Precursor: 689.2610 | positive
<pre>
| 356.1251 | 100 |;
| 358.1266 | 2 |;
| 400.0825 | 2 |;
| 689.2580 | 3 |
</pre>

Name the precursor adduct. [2M+Na]+. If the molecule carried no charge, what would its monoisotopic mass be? 333.1352. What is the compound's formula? C16H19F4NO2. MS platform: Bruker timsTOF Pro 2. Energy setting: 20 eV. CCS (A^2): 253.9.
